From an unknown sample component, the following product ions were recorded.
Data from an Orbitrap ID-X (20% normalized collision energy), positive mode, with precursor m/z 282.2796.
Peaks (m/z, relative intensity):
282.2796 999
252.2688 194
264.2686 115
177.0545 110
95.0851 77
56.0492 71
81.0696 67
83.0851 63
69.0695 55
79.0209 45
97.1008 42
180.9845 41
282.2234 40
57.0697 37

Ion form [M+H-H2O]+; neutral M computed as 282.2796 + 17.0033 = 299.2829.
No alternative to C18H37NO2 lies within 5 ppm; its error is +1.5 ppm and RDBE is 1.
Product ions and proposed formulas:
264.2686 C18H34N+, loss of water (H2O); d18:1 sphingoid base
252.2688 C17H34N+, loss of formaldehyde (CH2O)
97.1008 C7H13+, loss of C11H23NO
95.0851 C7H11+, loss of C11H25NO
83.0851 C6H11+, loss of C12H25NO
81.0696 C6H9+, loss of C12H27NO
69.0695 C5H9+, loss of C13H27NO
57.0697 C4H9+, loss of C14H27NO; butyl cation
56.0492 C3H6N+, loss of C15H30O
NP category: Fatty acids > Sphingolipids > Sphingoid bases
In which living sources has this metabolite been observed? Homo sapiens
On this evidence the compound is sphingosine (C18H37NO2), SMILES C(O)C(N)C(O)C=CCCCCCCCCCCCCC.
